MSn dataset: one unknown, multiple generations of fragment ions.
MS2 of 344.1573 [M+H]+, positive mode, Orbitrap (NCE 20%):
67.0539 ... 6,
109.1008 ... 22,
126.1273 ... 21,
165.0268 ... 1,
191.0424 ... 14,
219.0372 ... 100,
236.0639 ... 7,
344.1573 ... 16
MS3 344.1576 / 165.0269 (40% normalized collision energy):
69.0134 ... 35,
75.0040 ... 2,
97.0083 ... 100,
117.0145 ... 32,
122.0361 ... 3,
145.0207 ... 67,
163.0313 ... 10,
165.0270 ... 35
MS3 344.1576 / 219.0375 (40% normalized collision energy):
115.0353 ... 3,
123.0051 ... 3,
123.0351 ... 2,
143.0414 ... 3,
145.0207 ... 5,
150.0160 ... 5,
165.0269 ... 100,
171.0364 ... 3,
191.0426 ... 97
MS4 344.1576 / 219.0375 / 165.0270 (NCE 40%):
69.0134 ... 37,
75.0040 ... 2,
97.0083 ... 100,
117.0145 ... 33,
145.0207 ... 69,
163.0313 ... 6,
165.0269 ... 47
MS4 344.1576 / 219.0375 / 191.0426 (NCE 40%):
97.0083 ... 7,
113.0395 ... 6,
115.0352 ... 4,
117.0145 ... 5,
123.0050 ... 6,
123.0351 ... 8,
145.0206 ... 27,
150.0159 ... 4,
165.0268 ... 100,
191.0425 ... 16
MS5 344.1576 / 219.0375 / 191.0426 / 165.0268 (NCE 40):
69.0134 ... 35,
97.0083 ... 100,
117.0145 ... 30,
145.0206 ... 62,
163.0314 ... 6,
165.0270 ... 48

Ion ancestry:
C16H21F3N3O2+, minus C11H17NO gives C5H4F3N2O+
C16H21F3N3O2+, minus C8H15N gives C8H6F3N2O2+, minus C3H2O gives C5H4F3N2O+
C16H21F3N3O2+, minus C8H15N gives C8H6F3N2O2+, minus CO gives C7H6F3N2O+, minus C2H2 gives C5H4F3N2O+
Which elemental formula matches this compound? C16H20F3N3O2
Proposed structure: n1c(C(F)(F)F)ccc(=O)n1C(C)C(=O)NCCC1=CCCCC1
